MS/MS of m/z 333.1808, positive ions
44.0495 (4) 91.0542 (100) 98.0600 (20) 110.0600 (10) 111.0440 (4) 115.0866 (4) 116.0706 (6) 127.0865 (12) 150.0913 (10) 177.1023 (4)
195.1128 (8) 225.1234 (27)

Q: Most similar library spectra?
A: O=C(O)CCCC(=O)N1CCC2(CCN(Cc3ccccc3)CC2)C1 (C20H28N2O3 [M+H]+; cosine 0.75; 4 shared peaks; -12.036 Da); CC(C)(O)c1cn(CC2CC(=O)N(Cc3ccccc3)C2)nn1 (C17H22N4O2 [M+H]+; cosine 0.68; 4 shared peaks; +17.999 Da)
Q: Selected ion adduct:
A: [M+H]+
Q: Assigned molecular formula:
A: C18H24N2O4
Q: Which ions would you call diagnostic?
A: 91.0542 = benzyl/tropylium
Q: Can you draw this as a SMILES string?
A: NC(=O)CC1CN(C(=O)C2(OCc3ccccc3)CCOCC2)C1
Q: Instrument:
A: Orbitrap ID-X
Q: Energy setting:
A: NCE 30
